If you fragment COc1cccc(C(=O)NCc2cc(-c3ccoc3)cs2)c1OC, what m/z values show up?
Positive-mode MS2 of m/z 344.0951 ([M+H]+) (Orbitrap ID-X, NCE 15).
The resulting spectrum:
(165.0542,100) C9H9O3+
(163.0208,47) C9H7OS+
(194.0808,11) C10H12NO3+
(344.0949,10) C18H18NO4S+
